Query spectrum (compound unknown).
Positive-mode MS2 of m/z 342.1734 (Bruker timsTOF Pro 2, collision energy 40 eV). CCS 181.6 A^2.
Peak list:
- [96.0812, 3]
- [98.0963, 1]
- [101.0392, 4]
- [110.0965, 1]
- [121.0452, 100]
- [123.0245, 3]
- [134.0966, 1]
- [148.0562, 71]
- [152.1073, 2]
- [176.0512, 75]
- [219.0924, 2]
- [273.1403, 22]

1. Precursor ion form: [M+H]+
2. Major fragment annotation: 273.1403 C16H18FN2O+, 176.0512 C10H7FNO+, 148.0562 C9H7FN+
3. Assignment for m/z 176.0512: C10H7FNO+
4. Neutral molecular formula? C18H20FN5O
5. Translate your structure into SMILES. Fc1cccc(-c2nc(CN3CCCCC3Cn3cncn3)co2)c1
